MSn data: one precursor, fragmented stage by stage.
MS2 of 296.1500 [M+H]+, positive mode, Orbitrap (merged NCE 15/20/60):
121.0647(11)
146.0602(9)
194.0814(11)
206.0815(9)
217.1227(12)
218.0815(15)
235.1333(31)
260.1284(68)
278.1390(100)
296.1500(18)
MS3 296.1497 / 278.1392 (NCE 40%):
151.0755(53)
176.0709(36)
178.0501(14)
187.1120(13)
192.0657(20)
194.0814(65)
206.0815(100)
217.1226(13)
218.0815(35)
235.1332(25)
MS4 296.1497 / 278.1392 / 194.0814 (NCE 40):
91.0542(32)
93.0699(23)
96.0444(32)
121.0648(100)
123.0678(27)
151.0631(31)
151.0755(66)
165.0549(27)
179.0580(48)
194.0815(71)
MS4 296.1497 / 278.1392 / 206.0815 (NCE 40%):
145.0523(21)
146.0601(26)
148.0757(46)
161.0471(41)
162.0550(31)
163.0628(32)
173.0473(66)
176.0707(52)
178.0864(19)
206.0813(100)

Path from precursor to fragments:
C15H22NO5+, minus H2O gives C15H20NO4+, minus C5H8O gives C10H12NO3+
C15H22NO5+, minus H2O gives C15H20NO4+, minus C4H8O gives C11H12NO3+
So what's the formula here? C15H21NO5. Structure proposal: COc1c(C)c(OCC(O)C(C)(C)O)cc2c1CNC2=O. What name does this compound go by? Arcopiniol C.
